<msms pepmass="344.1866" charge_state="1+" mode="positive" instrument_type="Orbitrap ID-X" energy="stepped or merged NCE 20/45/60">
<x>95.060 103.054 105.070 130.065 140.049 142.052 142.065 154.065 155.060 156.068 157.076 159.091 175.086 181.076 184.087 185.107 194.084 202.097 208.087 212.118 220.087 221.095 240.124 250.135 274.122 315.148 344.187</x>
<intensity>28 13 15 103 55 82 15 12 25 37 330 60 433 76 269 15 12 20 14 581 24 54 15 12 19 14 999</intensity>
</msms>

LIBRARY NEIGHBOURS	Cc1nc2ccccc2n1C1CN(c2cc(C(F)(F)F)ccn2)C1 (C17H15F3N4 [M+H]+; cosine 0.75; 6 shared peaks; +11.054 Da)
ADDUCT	[M+H]+
FORMULA	C21H21N5
FRAGMENTS	212.118 C13H14N3+; 184.087 C11H10N3+; 181.076 C12H9N2+; 159.091 C10H11N2+; 157.076 C10H9N2+; 142.052 C9H6N2+; 140.049 C10H6N+; 130.065 C9H8N+
SMILES	Cc1nc2ccccc2n1C1CN(c2nc3c(cc2C#N)CCCC3)C1
